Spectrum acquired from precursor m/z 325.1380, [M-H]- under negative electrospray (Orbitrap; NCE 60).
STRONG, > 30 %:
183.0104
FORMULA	C19H22N2OS
